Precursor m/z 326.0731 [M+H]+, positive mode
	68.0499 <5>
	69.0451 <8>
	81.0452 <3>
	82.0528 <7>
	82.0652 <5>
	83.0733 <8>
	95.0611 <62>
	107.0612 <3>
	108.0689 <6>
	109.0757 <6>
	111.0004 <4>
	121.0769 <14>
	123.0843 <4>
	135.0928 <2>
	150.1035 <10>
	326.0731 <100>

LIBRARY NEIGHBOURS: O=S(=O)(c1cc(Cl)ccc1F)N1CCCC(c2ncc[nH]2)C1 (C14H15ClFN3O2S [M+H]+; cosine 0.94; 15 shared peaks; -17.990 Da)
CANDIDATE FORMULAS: C11H19NO6S2 (+1.4 ppm), C14H16ClN3O2S (+2.0 ppm), C8H16F4N3O2PS (+6.5 ppm), C7H16ClF3N5O2P (-7.4 ppm); 81 CHNOPSFCl formulas within 10 ppm
FORMULA: C14H16ClN3O2S
SMILES: O=S(=O)(c1ccccc1Cl)N1CCCC(c2ncc[nH]2)C1
NAME: 1-(2-chlorobenzenesulfonyl)-3-(1H-imidazol-2-yl)piperidine
INSTRUMENT: Bruker timsTOF Pro 2
COLLISION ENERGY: 20/40/60 eV combined
CCS: 166.6
